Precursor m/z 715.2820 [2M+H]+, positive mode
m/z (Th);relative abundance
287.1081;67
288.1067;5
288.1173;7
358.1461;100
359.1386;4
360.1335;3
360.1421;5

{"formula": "C16H19N7OS", "smiles": "CCNC(=O)N1CCN(c2ccc3nnc(-c4ccsc4)n3n2)CC1", "instrument": "Bruker timsTOF Pro 2", "collision_energy": "60 eV", "ccs": "264.3"}
